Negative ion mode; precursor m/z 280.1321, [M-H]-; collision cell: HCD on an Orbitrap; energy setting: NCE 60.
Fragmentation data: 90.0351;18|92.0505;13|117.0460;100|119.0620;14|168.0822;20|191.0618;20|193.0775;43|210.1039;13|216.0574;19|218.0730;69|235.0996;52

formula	C14H15N7
smiles	N=C(N)c1ccc(N=NNc2ccc(C(=N)N)cc2)cc1
name	Diminazene
